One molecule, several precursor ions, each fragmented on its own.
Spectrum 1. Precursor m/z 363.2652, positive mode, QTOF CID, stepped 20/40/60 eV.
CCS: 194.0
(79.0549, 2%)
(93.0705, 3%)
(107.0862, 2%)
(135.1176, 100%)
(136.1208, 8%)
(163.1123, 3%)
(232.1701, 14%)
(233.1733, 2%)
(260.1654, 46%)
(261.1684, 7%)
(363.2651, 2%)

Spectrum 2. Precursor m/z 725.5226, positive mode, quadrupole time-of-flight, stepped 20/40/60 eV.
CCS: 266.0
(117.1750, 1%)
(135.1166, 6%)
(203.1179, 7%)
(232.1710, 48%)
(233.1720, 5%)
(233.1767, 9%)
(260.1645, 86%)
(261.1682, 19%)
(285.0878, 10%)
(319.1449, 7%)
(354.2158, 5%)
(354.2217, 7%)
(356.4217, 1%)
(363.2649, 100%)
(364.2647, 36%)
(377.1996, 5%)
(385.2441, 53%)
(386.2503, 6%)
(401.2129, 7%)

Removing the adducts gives 362.2579 from 363.2652 as [M+H]+, 362.2577 from 725.5226 as [2M+H]+.
Composition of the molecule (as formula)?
C21H34N2O3
Top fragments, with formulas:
from the [2M+H]+ precursor, 363.2649 C21H35N2O3+; 260.1645 C16H22NO2+; 232.1710 C15H22NO+; 203.1179 C12H15N2O+; 135.1166 C10H15+
What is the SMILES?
CCC(COC)NC(=O)C1CCCN1C(=O)C12CC3CC(CC(C3)C1)C2
